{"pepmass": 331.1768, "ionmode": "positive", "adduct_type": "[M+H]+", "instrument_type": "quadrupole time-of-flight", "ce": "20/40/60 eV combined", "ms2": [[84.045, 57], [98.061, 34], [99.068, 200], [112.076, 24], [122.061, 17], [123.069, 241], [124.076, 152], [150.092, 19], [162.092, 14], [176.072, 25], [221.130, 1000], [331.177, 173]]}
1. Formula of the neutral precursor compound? C17H22N4O3
2. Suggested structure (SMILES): COc1ccnc(CN2CCOC(C)C2c2nc(C3CC3)no2)c1
3. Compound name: (2R,3S)-3-(3-cyclopropyl-1,2,4-oxadiazol-5-yl)-4-[(4-methoxypyridin-2-yl)methyl]-2-methylmorpholine
